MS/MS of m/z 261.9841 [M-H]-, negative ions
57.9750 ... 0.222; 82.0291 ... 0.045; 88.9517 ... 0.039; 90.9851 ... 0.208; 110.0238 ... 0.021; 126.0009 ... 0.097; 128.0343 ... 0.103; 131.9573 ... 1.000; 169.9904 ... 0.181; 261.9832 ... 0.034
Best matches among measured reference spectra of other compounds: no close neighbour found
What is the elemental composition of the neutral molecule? C8H9NO5S2
PRECURSOR_FORMULA: C8H8NO5S2-
Formula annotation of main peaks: 169.9904 C6H4NO3S-, 131.9573 C3H2NOS2-, 57.9750 CNS-
Inferred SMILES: O=C(O)CCC(C(=O)O)N1C(=O)CSC1=S
MS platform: Orbitrap ID-X
Collision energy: 20% (normalized)
